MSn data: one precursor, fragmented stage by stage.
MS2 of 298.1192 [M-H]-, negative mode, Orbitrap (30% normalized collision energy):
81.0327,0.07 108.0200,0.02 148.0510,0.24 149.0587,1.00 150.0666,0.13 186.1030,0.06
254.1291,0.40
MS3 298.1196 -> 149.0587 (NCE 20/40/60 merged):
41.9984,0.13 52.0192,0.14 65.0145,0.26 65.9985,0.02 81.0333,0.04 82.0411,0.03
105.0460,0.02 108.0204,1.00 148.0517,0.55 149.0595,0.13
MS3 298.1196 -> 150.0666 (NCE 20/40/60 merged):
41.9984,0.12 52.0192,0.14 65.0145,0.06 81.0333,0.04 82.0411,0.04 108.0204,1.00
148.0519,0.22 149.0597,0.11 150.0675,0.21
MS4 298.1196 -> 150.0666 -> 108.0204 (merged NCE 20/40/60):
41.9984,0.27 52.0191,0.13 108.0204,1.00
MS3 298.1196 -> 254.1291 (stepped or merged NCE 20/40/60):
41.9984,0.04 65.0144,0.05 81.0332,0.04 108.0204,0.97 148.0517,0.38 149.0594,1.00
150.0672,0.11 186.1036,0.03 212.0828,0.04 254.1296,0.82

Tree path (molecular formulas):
C16H16N3O3- -(C9H9O2)-> C7H7N3O-
C16H16N3O3- -(C9H8O2)-> C7H8N3O- -(C3H6)-> C4H2N3O-
C16H16N3O3- -(CO2)-> C15H16N3O-
formula	C16H17N3O3
smiles	CC(c1ccccc1)n1ccc(NC(=O)C2(C(=O)O)CC2)n1
